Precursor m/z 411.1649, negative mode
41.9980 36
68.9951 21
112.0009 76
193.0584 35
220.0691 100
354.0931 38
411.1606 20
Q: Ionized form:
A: [M-H]-
Q: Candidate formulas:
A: C19H23F3N4O3 (-0.1 ppm), C15H22F2N10S (+1.0 ppm), C14H26F2N6O4S (+4.2 ppm); 67 CHNOPSFCl formulas within 5 ppm
Q: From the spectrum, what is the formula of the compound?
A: C19H23F3N4O3
Q: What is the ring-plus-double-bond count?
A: 9
Q: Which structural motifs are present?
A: urea; benzene ring; piperidine; trifluoromethyl
Q: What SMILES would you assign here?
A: CCCCOc1ccc(NC(=O)N2CCC(c3nnc(C(F)(F)F)o3)CC2)cc1
Q: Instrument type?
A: Orbitrap ID-X
Q: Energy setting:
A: 30% (normalized)
